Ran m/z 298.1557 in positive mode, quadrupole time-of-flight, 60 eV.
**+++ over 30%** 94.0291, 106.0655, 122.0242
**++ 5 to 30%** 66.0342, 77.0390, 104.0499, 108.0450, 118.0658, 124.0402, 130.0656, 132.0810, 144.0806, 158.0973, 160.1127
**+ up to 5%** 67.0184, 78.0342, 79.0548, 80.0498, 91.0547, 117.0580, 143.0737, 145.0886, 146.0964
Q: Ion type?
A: [M+H]+
Q: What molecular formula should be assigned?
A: C17H19N3O2
Q: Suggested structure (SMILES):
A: O=C(NCC1CCN(c2ccccc2)C1)c1cccnc1O
